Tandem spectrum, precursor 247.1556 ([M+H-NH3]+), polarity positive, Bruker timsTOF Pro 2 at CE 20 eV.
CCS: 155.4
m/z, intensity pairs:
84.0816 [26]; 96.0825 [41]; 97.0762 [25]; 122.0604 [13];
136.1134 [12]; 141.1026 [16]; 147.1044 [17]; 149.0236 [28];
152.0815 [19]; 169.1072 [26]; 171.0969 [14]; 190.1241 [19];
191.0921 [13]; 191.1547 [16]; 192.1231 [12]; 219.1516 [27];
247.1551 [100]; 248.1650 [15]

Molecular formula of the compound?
C13H21N5O
Notes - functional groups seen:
amide, primary amine
Best-matching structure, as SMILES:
CCc1c(C(=O)NC2CC3(C2)CC3N)nnn1CC
